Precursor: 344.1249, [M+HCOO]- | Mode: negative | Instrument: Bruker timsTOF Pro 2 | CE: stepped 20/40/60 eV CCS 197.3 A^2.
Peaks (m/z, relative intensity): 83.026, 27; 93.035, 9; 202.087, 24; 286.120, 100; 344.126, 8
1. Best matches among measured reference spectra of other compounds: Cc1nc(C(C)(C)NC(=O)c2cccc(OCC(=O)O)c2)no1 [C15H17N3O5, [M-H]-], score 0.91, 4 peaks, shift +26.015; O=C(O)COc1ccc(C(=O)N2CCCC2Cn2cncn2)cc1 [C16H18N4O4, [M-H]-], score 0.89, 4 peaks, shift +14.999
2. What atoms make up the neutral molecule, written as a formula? C16H17N3O3
3. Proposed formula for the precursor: C17H18N3O5-
4. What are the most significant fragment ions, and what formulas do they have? 286.120 C15H16N3O3-; 202.087 C12H12NO2-; 93.035 C6H5O-
5. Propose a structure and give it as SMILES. Cc1[nH]ncc1C(=O)N1CCCC1c1ccc2c(c1)OCO2
